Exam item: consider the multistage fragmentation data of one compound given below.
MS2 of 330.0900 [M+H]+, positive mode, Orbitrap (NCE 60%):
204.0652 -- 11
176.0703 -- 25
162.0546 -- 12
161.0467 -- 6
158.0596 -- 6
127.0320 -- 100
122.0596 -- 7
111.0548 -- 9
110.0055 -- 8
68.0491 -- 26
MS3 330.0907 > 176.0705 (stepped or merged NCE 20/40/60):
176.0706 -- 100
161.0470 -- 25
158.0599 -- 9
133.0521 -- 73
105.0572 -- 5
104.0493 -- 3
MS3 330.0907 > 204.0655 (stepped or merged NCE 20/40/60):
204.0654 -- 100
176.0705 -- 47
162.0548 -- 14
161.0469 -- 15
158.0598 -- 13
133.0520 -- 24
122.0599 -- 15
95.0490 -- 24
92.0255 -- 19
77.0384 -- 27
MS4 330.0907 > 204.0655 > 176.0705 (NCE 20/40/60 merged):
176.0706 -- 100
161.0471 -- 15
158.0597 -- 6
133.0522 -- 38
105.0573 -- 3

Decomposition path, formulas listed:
C16H16N3O3S+ -(C6H6N2OS)-> C10H10NO2+
C16H16N3O3S+ -(C5H6N2S)-> C11H10NO3+ -(CO)-> C10H10NO2+
What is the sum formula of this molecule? C16H15N3O3S. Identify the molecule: 1-(4-methoxyphenyl)-3-[(4-methyl-2-pyrimidinyl)sulfanyl]-2,5-pyrrolidinedione. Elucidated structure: C1C(=O)N(c2ccc(OC)cc2)C(=O)C1Sc1nccc(C)n1.
